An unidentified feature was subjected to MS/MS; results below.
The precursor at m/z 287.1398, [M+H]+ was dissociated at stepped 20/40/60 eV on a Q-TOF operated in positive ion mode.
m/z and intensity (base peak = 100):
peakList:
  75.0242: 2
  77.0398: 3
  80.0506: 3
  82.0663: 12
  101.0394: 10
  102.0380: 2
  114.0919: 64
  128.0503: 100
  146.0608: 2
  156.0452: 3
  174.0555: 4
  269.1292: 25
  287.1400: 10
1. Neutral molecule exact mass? 286.1317
2. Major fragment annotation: 269.1292 C16H17N2O2+, 128.0503 C9H6N+, 114.0919 C6H12NO+, 82.0663 C5H8N+
3. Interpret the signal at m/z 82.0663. C5H8N+
4. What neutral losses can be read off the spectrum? H2O (water) to 269.1292
5. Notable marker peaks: 77.0398 = phenyl
6. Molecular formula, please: C16H18N2O3
7. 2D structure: COC1CC(CO)N(C(=O)c2nccc3ccccc23)C1
